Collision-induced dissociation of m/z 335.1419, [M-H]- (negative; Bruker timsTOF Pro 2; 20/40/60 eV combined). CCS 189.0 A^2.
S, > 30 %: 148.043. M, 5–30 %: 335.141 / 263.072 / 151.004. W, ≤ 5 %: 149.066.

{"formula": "C17H24N2O3S", "precursor_ion": "C17H23N2O3S-", "name": "N-[cyclopropyl(2-methylphenyl)methyl]-1,1-dioxo-1lambda6,4-thiazepane-4-carboxamide", "smiles": "Cc1ccccc1C(NC(=O)N1CCCS(=O)(=O)CC1)C1CC1"}
